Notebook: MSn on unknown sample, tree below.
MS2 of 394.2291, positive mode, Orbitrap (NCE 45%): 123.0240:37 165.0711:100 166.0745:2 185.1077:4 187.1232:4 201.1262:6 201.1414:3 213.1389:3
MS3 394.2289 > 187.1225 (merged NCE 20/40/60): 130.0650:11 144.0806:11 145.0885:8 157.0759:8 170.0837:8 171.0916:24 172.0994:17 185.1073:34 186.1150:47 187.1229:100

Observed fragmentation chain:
C24H29FN3O+ -(C12H14FNO)-> C12H15N2+
ADDUCT: [M+H]+
FORMULA: C24H28FN3O
SMILES: CN1CCN2c3c(cccc31)C1CN(CCCC(=O)c3ccc(F)cc3)CCC12
NAME: lumateperone
